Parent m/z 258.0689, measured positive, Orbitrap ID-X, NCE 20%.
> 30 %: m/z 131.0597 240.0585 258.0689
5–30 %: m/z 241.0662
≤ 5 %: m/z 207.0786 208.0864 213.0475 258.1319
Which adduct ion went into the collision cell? [M+H]+. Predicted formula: C13H11N3OS. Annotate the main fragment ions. 241.0662 C13H11N3S+, 240.0585 C13H10N3S+, 131.0597 C8H7N2+. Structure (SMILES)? ON=C(Cc1nc2ccccc2[nH]1)c1cccs1.
